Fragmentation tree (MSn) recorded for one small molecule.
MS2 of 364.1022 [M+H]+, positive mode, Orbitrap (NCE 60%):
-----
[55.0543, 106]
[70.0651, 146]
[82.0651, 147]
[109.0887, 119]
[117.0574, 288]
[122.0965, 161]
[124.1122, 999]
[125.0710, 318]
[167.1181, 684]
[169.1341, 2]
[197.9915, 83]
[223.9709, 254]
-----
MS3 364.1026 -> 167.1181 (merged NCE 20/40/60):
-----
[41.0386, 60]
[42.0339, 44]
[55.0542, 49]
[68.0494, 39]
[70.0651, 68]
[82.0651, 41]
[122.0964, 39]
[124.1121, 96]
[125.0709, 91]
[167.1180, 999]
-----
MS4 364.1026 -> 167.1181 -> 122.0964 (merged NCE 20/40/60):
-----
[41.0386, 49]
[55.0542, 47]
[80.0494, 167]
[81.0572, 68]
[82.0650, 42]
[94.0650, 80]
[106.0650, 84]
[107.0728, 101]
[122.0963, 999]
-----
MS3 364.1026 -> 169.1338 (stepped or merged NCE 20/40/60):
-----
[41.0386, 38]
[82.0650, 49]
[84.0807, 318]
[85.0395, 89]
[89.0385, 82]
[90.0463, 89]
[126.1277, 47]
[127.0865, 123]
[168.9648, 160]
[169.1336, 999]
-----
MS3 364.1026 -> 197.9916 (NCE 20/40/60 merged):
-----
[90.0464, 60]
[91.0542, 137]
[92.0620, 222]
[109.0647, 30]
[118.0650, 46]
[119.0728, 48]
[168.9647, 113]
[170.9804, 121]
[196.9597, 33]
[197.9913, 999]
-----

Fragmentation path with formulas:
C17H23BrN3O+ -(C8H8BrN)-> C9H15N2O+ -(CH3NO)-> C8H12N+
C17H23BrN3O+ -(C8H6BrN)-> C9H17N2O+
C17H23BrN3O+ -(C9H14N2O)-> C8H9BrN+
FORMULA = C17H22BrN3O
SMILES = C1(N2CC(C)C(NC(=O)N3Cc4ccc(Br)cc4C3)C2)CC1
